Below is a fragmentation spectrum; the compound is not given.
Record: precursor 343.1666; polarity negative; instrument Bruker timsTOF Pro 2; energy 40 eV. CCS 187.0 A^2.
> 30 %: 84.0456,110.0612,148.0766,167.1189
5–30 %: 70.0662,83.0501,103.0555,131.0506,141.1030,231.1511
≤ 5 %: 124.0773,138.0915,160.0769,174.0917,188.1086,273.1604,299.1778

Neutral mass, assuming [M-H]-: 343.1666 + 1.0073 = 344.1739 Da.
For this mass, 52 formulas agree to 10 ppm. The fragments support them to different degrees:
C19H24N2O4 +0.8 ppm, 100%
C12H24N8O2S -1.2 ppm, 100%
C14H25ClN6O2 +3.3 ppm, 100%
Tied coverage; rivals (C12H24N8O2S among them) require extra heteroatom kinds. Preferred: C19H24N2O4, +0.8 ppm, RDBE 9.
Here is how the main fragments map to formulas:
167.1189 C9H15N2O-, loss of C10H8O3
148.0766 C9H10NO-, loss of C10H13NO3
131.0506 C9H7O-, loss of C10H16N2O3
110.0612 C6H8NO-, loss of C13H15NO3
84.0456 C4H6NO-, loss of C15H17NO3
Hit: 1-[4-(3-phenylpropanoyl)-1,4-diazepane-1-carbonyl]cyclopropane-1-carboxylic acid, C19H24N2O4, O=C(CCc1ccccc1)N1CCCN(C(=O)C2(C(=O)O)CC2)CC1
